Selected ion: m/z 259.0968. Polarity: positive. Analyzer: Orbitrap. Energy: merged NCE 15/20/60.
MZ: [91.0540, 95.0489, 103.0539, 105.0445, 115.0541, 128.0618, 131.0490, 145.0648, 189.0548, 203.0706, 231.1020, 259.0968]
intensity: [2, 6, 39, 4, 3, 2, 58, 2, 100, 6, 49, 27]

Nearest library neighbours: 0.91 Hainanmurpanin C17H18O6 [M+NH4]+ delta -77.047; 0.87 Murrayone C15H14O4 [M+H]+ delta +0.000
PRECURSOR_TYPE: [M+H]+
Give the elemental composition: C15H14O4
Can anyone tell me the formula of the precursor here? C15H15O4+
Determine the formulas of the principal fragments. 231.1020 C14H15O3+; 203.0706 C12H11O3+; 131.0490 C9H7O+; 103.0539 C8H7+
Which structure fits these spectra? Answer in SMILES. COc1ccc2ccc(=O)oc2c1C(C=O)=C(C)C
What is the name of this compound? Murralongin
